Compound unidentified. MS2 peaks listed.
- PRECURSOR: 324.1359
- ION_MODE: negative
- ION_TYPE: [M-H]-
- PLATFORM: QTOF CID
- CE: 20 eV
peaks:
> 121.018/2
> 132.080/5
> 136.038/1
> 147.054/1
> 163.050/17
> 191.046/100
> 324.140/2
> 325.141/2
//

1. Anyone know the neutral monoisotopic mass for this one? 325.1426
2. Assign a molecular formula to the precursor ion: C18H18N3O3-
3. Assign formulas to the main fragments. 191.046 C9H7N2O3-
4. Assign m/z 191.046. C9H7N2O3-
5. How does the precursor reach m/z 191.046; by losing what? C9H11N
6. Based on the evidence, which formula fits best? C18H19N3O3
7. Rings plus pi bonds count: 11
8. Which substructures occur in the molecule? amide, benzene ring, pyridine
9. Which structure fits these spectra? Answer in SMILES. Cn1cc(C(=O)NCC(=O)N2CCCc3ccccc32)ccc1=O
